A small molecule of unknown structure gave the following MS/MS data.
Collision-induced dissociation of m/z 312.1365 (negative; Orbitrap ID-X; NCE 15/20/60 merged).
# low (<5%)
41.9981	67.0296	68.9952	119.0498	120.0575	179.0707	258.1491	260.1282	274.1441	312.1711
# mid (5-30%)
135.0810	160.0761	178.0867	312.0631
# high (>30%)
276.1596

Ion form [M+Cl]-; neutral M computed as 312.1365 - 34.9694 = 277.1671.
Only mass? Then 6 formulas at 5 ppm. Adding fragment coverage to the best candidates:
C14H25F2NS -1.7 ppm, 69%
C16H23NO3 -2.5 ppm, 94%
C9H20FN7O2 +3.1 ppm, 13%
C9H23N7OS -5.0 ppm, 69%
In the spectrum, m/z 135.0810 is attributed to C9H11O- from C16H23NO3, which C14H25F2NS cannot reproduce.
Best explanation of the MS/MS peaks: C16H23NO3 (-2.5 ppm, RDBE 6).
My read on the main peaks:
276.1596 C16H22NO3-, loss of hydrogen chloride (ClH)
178.0867 C10H12NO2-, loss of C6H11ClO
160.0761 C10H10NO-, loss of C6H13ClO2
135.0810 C9H11O-, loss of C7H12ClNO2
Proposed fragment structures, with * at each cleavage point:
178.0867 *NC(=O)c1ccc(C(C)C)cc1O
160.0761 *NC(=O)c1ccc(C(C)C)cc1*
135.0810 *c1ccc(C(C)C)cc1O
Solution: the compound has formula C16H23NO3 and SMILES CC(C)c1ccc(C(=O)NC2CCCCC2O)c(O)c1.
